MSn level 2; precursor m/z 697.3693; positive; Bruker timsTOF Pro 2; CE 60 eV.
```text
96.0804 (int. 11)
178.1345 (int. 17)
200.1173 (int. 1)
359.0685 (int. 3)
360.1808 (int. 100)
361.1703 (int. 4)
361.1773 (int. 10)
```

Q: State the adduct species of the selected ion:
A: [2M+Na]+
Q: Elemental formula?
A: C19H23N5O
Q: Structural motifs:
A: tertiary amine, benzene ring, pyrrolidine, pyrazole
Q: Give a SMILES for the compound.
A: Cc1ccc(-c2nnc(CN3CCCC3Cn3cc(C)cn3)o2)cc1
